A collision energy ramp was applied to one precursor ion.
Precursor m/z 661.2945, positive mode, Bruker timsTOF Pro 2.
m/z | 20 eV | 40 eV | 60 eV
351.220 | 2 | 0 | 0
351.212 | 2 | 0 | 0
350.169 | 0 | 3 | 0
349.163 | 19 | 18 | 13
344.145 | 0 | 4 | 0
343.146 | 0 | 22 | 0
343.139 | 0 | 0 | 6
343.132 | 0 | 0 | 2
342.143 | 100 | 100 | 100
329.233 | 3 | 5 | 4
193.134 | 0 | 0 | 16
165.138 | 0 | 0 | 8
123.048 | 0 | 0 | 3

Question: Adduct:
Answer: [2M+Na]+
Question: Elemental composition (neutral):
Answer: C16H21N3O4
Question: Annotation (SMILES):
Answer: Cc1cc(C(=O)N2CCOCC2c2nnc(C(C)C)o2)c(C)o1
